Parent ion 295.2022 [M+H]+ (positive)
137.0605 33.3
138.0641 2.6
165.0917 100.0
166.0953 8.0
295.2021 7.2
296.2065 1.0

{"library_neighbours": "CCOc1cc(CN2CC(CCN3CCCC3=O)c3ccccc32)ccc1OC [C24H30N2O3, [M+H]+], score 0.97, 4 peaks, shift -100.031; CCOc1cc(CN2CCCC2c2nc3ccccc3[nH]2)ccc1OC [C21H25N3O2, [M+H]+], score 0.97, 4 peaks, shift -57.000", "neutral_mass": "294.1943", "candidate_formulas": "C13H27FN2O4 (-1.9 ppm), C16H26N2O3 (+2.0 ppm), C16H26F4 (-7.3 ppm); 13 CHNOPSFCl formulas within 10 ppm", "formula": "C16H26N2O3", "precursor_ion": "C16H27N2O3+", "smiles": "CCOc1ccc(CNCC2CN(C)CCO2)cc1OC", "instrument": "Bruker timsTOF Pro 2", "collision_energy": "20 eV", "ccs": "163.8"}
